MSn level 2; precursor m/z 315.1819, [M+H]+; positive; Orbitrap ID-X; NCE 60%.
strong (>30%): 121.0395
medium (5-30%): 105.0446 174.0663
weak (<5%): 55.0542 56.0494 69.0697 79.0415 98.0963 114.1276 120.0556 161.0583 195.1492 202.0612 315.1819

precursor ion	C17H23N4O2+
formula	C17H22N4O2
rdbe	9
smiles	CC1(C)CCN(C(=O)CCc2nc(-c3ccncc3)no2)CC1
